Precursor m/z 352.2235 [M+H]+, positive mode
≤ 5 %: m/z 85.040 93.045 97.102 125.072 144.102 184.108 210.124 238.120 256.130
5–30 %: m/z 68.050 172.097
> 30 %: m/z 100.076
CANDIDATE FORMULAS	C18H29N3O4 (+1.2 ppm), C17H32F2NO2P (+6.7 ppm), C16H28F3N3O2 (+8.1 ppm), C15H33N3O4S (-8.4 ppm); 25 CHNOPSFCl formulas within 10 ppm
FORMULA	C18H29N3O4
FRAGMENTS	172.097 C8H14NO3+, 100.076 C5H10NO+, 97.102 C7H13+, 85.040 C3H5N2O+, 68.050 C4H6N+
SMILES	COC1CC(c2nnc(C)o2)N(C(=O)C(C)OC2CCCC(C)C2)C1
INSTRUMENT	Bruker timsTOF Pro 2
COLLISION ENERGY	40 eV
CCS	181.4
